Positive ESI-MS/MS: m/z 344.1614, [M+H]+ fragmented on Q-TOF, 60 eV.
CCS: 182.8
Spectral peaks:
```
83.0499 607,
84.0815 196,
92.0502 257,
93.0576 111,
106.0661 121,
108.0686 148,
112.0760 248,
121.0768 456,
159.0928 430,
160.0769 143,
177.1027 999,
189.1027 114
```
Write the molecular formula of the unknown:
C18H21N3O4
Please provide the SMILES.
CC1C(=O)N(CC(=O)Nc2cccc(N3CCCC3=O)c2)C(=O)C1C
